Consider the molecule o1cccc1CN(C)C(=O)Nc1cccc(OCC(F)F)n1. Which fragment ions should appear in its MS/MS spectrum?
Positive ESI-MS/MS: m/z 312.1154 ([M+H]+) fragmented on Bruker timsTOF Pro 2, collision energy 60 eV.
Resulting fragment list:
78.0340:59 81.0334:999 91.0290:38 106.0289:64 119.0247:22 147.0558:24
Collision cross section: 167.6
